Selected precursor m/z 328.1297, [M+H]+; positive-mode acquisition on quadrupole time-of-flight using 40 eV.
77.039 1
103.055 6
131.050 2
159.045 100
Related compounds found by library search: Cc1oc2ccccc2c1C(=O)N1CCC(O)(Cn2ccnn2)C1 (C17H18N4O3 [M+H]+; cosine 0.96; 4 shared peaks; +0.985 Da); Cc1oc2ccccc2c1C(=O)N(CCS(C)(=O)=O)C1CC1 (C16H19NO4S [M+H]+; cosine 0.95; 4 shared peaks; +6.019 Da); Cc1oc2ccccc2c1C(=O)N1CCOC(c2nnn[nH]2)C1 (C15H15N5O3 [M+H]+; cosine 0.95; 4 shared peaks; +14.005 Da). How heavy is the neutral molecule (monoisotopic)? 327.1219. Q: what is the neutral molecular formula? C17H17N3O4. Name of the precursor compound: 3-(5-methyl-1,3,4-oxadiazol-2-yl)-4-(3-methyl-1-benzofuran-2-carbonyl)morpholine. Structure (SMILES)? Cc1nnc(C2COCCN2C(=O)c2oc3ccccc3c2C)o1.
